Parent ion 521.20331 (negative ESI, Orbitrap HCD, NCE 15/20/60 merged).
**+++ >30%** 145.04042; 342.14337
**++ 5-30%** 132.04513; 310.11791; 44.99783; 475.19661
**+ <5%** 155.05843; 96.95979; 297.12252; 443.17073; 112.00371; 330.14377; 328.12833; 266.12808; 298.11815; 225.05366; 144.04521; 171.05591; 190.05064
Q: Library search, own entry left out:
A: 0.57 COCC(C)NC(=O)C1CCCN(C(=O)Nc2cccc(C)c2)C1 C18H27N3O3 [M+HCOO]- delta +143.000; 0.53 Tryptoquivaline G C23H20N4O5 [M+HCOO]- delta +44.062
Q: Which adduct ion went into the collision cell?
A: [M+HCOO]-
Q: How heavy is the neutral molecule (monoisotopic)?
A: 476.2060
Q: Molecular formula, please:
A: C26H28N4O5
Q: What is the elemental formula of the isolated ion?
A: C27H29N4O7-
Q: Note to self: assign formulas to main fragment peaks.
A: 145.04042 C8H5N2O-; 132.04513 C8H6NO-; 44.99783 CHO2-
Q: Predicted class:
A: Amino acids, peptides, and analogues
Q: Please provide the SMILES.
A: COC(=O)C(CC1(O)c2ccccc2N2C(=O)C(CC(C)C)NC21)n1cnc2ccccc2c1=O
